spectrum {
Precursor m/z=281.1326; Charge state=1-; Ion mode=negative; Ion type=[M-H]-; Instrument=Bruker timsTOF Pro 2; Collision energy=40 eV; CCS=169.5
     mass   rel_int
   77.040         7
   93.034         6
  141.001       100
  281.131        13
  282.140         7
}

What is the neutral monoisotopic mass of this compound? 282.1402. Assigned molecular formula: C14H22N2O2S. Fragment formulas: 141.001 C6H5O2S-, 77.040 C6H5-. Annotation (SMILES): NC1(CNS(=O)(=O)c2ccccc2)CCCCCC1.
